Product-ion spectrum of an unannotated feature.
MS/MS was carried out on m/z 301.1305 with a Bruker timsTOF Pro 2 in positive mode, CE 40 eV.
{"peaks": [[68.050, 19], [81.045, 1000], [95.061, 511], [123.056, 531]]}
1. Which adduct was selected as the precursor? [M+H]+
2. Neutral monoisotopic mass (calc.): 300.1222
3. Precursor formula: C15H17N4O3+
4. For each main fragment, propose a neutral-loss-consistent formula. 95.061 C5H7N2+, 81.045 C4H5N2+
5. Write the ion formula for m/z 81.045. C4H5N2+
6. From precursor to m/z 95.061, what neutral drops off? C10H10N2O3
7. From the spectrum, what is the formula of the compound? C15H16N4O3
8. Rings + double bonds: 10
9. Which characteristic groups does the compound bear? methoxy, benzene ring, imidazole
10. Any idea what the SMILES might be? COc1ccc(-c2noc(CCc3c[nH]cn3)n2)c(OC)c1
